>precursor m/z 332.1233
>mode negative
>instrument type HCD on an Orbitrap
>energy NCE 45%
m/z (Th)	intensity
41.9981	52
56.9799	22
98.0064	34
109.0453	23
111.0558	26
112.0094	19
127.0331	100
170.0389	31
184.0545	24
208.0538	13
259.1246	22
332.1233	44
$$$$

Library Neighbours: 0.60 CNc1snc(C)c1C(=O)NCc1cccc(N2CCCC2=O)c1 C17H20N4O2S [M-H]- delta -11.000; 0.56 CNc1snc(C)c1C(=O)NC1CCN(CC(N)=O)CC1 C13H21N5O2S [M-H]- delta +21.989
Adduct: [M-H]-
Neutral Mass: 333.1311
Candidate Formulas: C17H20FN3OS (-1.6 ppm), C9H19ClF3N7O (+4.2 ppm), C11H25ClFN3O3S (+5.0 ppm); 25 CHNOPSFCl formulas within 5 ppm
Formula: C17H20FN3OS
Fragments: 208.0538 C9H10N3OS-; 184.0545 C7H10N3OS-; 170.0389 C6H8N3OS-; 127.0331 C5H7N2S-; 112.0094 C4H4N2S-; 109.0453 C7H6F-; 98.0064 C4H4NS-; 41.9981 CNO-
Name: 4-{3-[(4-fluorophenyl)methyl]pyrrolidine-1-carbonyl}-N,3-dimethyl-1,2-thiazol-5-amine
Smiles: CNc1snc(C)c1C(=O)N1CCC(Cc2ccc(F)cc2)C1
